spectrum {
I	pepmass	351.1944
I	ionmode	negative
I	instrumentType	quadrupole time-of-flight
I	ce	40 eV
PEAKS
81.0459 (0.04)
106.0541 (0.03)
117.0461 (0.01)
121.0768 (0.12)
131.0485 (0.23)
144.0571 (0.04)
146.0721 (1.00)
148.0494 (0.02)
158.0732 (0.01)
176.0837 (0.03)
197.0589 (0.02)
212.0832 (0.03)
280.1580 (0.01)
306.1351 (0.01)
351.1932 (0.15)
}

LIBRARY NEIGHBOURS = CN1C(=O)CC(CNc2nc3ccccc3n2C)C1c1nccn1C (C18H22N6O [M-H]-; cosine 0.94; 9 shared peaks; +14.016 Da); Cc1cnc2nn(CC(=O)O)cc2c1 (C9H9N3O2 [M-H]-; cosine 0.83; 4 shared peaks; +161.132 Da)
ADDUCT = [M-H]-
CANDIDATE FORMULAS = C17H33ClO5 (+0.1 ppm), C19H24N6O (+1.5 ppm), C16H25FN6O2 (-1.8 ppm), C11H25F5N6O (+1.9 ppm), C24H26F2 (+4.0 ppm); 37 CHNOPSFCl formulas within 10 ppm
FORMULA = C19H24N6O
PRECURSOR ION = C19H23N6O-
FRAGMENTS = 146.0721 C8H8N3-, 144.0571 C8H6N3-, 121.0768 C7H9N2-, 106.0541 C6H6N2-, 81.0459 C4H5N2-
SMILES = CCN1C(=O)CC(CNc2nc3ccccc3n2C)C1c1nccn1C
